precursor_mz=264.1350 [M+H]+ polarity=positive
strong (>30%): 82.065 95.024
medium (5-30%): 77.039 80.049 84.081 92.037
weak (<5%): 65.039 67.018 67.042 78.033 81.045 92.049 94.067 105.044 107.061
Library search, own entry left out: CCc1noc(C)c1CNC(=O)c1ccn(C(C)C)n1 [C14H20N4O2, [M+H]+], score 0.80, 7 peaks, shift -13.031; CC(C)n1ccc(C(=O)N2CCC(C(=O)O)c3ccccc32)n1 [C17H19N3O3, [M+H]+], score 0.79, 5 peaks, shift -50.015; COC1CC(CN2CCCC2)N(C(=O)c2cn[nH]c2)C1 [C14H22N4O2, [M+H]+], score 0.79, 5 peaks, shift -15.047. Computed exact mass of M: 263.1270. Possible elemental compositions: C13H17N3O3 (+2.8 ppm), C11H22NO4P (-3.5 ppm), C8H18ClN7O (+6.0 ppm), C13H17F4N (-7.6 ppm); 11 CHNOPSFCl formulas within 10 ppm. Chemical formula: C13H17N3O3. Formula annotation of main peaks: 107.061 C6H7N2+, 95.024 C4H3N2O+, 92.037 C5H4N2+, 84.081 C5H10N+, 82.065 C5H8N+, 80.049 C5H6N+, 77.039 C6H5+, 67.042 C4H5N+. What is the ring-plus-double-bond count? 7. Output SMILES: O=C(O)C1CCN(C(=O)c2ccnn2C2CC2)CC1. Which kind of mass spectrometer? Bruker timsTOF Pro 2. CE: 60 eV. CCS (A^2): 161.0.
